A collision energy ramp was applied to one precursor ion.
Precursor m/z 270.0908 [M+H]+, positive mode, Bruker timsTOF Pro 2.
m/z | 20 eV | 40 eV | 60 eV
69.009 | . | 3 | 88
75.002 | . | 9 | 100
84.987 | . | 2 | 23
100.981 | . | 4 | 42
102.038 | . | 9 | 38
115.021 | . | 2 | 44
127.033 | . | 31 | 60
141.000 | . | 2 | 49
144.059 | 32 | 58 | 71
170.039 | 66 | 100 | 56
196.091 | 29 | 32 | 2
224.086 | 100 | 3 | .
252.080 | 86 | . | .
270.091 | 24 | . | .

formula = C11H15N3O3S
smiles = CCCc1nnc(NC(=O)C2CCC2C(=O)O)s1
